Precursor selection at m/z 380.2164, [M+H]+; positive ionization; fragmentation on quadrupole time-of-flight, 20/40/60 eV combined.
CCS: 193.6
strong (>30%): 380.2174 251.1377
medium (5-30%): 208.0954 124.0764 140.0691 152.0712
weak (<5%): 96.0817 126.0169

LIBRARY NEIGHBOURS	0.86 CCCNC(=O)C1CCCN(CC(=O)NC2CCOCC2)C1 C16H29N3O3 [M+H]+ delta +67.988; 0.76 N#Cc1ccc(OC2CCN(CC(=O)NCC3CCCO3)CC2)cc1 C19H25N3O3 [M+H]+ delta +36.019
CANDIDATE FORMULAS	C18H32F2NO3P (+0.9 ppm), C17H28F3N3O3 (+2.2 ppm), C22H31ClFNO (+3.4 ppm), C19H29N3O5 (-4.2 ppm), C17H34FN3OS2 (-9.5 ppm); 47 CHNOPSFCl formulas within 10 ppm
FORMULA	C17H28F3N3O3
NAME	N-ethyl-1-{[(oxan-4-yl)carbamoyl]methyl}-N-(2,2,2-trifluoroethyl)piperidine-3-carboxamide
SMILES	CCN(CC(F)(F)F)C(=O)C1CCCN(CC(=O)NC2CCOCC2)C1
